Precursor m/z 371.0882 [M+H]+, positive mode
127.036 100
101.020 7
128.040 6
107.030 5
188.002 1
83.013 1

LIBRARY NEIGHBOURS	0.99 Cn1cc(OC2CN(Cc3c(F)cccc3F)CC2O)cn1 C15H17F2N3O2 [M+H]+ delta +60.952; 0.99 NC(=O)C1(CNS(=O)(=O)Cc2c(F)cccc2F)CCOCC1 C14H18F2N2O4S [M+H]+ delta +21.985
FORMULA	C16H16F2N2O4S
NAME	N-cyclopropyl-N-[(2,4-difluorophenyl)methyl]-5-(methylsulfamoyl)furan-3-carboxamide
SMILES	CNS(=O)(=O)c1cc(C(=O)N(Cc2ccc(F)cc2F)C2CC2)co1
INSTRUMENT	Bruker timsTOF Pro 2
COLLISION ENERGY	60 eV
CCS	183.8
